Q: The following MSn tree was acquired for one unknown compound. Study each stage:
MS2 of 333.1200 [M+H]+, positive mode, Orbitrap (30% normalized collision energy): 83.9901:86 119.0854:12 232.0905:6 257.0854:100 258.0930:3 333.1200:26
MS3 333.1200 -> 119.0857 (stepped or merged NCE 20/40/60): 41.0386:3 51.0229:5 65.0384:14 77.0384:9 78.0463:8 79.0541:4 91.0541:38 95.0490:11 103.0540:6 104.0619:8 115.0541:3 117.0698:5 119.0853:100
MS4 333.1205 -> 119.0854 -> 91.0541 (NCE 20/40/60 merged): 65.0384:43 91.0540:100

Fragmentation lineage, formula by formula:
C16H21N4S2+ -(C7H10N4S2)-> C9H11+ -(C2H4)-> C7H7+
- Formula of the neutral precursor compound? C16H20N4S2
- SMILES: CCCSCc1nnc2sc(Cc3ccc(C)c(C)c3)nn12
